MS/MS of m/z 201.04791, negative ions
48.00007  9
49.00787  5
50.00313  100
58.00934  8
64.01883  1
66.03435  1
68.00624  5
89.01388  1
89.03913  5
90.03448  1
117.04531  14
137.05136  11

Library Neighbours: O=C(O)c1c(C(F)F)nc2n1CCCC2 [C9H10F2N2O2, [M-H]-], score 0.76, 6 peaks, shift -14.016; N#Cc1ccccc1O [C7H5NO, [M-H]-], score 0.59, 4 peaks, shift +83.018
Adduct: [M-H]-
Formula: C8H8F2N2O2
Fragments: 137.05136 C7H6FN2-; 117.04531 C7H5N2-
Smiles: OC(=O)c1cn(C2CC2)nc1C(F)F
Instrument: Orbitrap ID-X
Collision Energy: 60% (normalized)
